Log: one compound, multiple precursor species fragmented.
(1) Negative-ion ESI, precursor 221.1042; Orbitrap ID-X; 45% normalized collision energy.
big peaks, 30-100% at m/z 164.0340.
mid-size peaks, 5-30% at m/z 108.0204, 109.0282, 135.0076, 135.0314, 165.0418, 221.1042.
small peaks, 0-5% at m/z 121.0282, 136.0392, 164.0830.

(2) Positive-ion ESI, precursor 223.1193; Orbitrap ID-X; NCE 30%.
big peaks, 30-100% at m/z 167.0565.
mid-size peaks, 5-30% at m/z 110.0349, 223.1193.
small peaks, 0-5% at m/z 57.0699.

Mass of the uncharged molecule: 222.1115 from 221.1042 as [M-H]-, 222.1120 from 223.1193 as [M+H]+.
Formula: C10H14N4O2
Fragments: from the [M+H]+ precursor, 167.0565 C6H7N4O2+
Smiles: CC(C)Cn1c(=O)n(C)c(=O)c2[nH]cnc21
Name: 3-Isobutyl-1-methylxanthine
